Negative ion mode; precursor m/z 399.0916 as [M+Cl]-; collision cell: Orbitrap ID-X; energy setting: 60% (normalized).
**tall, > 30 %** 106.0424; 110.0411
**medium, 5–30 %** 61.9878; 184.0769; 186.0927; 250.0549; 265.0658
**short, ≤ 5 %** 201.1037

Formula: C21H17FN2O3
Precursor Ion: C21H17ClFN2O3-
Smiles: O=C(NCC1CN(c2ccc(F)cc2)C(=O)O1)c1cccc2ccccc12
